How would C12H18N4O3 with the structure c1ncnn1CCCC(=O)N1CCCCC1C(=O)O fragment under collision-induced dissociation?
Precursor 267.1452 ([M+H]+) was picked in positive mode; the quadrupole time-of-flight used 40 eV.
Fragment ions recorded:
198.114:999[C10H16NO3+] 152.108:39[C9H14NO+] 130.087:63[C6H12NO2+] 128.072:330[C6H10NO2+] 84.081:314[C5H10N+]
